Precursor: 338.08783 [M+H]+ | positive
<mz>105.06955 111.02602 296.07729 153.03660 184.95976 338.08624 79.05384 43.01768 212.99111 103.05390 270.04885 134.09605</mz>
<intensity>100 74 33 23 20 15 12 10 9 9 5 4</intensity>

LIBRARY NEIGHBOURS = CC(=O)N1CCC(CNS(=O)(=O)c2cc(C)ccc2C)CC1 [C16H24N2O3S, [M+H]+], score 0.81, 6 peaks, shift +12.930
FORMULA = C16H19NO3S2
PRECURSOR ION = C16H20NO3S2+
SMILES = CC(=O)c1ccc(CCNS(=O)(=O)CCc2ccccc2)s1
INSTRUMENT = Orbitrap ID-X
COLLISION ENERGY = NCE 15/20/60 merged
